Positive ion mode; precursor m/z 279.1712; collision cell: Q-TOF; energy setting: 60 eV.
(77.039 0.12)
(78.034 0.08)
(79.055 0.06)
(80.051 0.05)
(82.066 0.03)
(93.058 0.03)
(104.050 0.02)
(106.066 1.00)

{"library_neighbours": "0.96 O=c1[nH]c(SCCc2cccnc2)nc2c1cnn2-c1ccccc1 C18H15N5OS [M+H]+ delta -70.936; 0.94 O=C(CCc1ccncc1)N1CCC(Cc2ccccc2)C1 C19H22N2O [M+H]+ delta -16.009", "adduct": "[M+H]+", "formula": "C15H22N2O3", "fragments": "106.066 C7H8N+, 80.051 C5H6N+, 79.055 C6H7+, 78.034 C5H4N+, 77.039 C6H5+", "rdbe": "6", "groups": "amide, methoxy, pyridine, pyrrolidine", "smiles": "COCC1CC(OC)CN1C(=O)CCc1ccncc1"}
